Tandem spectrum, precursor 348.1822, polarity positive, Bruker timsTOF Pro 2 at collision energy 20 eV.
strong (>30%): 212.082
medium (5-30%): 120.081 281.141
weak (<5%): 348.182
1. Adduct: [M+H]+
2. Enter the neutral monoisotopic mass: 347.1746
3. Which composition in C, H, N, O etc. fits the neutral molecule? C20H21N5O
4. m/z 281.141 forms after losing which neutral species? C4H5N
5. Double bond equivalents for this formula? 13
6. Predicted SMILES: O=C(c1ccc(-c2nc(C3CC3)n[nH]2)cc1)N1CCCC1c1ccc[nH]1
